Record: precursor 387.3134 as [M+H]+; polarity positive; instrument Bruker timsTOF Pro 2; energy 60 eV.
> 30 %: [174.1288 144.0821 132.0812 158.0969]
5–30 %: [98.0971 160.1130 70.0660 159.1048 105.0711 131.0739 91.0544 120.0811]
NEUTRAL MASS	386.3046
PRECURSOR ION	C23H39N4O+
FRAGMENTS	174.1288 C12H16N+, 160.1130 C11H14N+, 159.1048 C11H13N+, 158.0969 C11H12N+, 144.0821 C10H10N+, 132.0812 C9H10N+, 98.0971 C6H12N+, 70.0660 C4H8N+
DIAGNOSTIC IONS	91.0544 = benzyl/tropylium
FORMULA	C23H38N4O
RDBE	7
GROUPS	amide, tertiary amine, aniline nitrogen, benzene ring, piperidine
SMILES	CCCNC(=O)C1CCCN(Cc2ccccc2N(C)C2CCN(C)CC2)C1
